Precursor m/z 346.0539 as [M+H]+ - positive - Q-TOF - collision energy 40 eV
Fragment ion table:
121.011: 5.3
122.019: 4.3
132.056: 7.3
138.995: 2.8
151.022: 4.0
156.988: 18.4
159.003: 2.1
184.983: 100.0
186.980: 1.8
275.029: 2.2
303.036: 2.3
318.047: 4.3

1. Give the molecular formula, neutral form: C15H12ClN5OS
2. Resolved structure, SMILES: CSc1ccc(Cl)c(C(=O)Nc2ccc(-c3nnn[nH]3)cc2)c1
